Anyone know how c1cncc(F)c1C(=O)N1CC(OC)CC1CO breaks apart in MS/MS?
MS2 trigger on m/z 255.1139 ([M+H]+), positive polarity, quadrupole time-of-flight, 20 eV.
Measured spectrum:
96.0251 18 C5H3FN+, 124.0197 26 C6H3FNO+, 193.0786 19 C10H10FN2O+, 196.0670 17 C9H9FN2O2+, 205.0783 71 C11H10FN2O+, 205.0894 17, 237.1060 100 C12H14FN2O2+, 255.1153 10 C12H16FN2O3+
